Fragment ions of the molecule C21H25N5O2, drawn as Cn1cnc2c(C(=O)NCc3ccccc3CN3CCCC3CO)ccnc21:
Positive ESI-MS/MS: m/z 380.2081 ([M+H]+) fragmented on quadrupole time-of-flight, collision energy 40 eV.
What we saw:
peak_mz INTENSITY Ion
93.0710 8 C7H9+
105.0707 5 C8H9+
121.0659 7
132.0567 16 C7H6N3+
159.0673 13 C8H7N4+
160.0512 100 C8H6N3O+
178.0617 3
204.1391 4 C13H18NO+
279.1247 35 C16H15N4O+
